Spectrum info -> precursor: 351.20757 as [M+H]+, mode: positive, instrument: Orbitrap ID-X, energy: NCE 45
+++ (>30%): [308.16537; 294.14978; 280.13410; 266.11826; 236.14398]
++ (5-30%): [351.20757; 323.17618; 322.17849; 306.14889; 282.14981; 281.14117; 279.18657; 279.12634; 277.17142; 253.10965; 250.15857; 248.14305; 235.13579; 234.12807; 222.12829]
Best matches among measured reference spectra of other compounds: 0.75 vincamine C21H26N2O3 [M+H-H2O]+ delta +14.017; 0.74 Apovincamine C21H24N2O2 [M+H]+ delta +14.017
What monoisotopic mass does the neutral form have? 350.1994
Candidate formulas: C14H28ClFN6O (+1.7 ppm), C22H26N2O2 (+2.5 ppm), C19H30ClF3 (+4.2 ppm), C14H31ClN6S (-4.7 ppm); 18 CHNOPSFCl formulas within 5 ppm
Assigned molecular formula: C22H26N2O2
What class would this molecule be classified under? Alkaloids and derivatives / Eburnan-type alkaloids
Putative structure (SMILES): CCOC(=O)C1=CC2(CC)CCCN3CCc4c(n1c1ccccc41)C32
Identify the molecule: vinpocetine
